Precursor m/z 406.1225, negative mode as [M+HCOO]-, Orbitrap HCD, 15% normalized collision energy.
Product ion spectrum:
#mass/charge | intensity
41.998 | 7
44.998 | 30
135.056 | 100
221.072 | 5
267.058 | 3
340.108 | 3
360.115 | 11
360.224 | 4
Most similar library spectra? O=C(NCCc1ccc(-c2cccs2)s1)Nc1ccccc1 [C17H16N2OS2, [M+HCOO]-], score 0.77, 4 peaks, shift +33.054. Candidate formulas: C18H17F2N3O3 (+1.4 ppm), C10H24N3O9P (-2.0 ppm), C15H24ClF4NS (-3.1 ppm), C12H27NO7S2 (+3.9 ppm), C10H16FN9O5 (-4.3 ppm); 45 CHNOPSFCl formulas within 5 ppm. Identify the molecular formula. C18H17F2N3O3. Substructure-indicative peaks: 41.998 = cyanate. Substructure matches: lactam; methoxy; urea; benzene ring; aryl fluoride. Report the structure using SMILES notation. COc1cc(F)c(C2CNC(=O)C2NC(=O)Nc2ccccc2)c(F)c1.
